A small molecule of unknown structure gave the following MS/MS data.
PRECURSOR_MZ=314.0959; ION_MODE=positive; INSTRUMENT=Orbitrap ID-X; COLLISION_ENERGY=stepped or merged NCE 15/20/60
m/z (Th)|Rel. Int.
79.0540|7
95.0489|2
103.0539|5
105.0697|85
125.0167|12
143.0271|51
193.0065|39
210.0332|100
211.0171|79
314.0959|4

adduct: [M+H]+
formula: C16H15N3O2S
smiles: Cc1csc2ncc(C(=O)NC(C)c3ccccc3)c(=O)n12
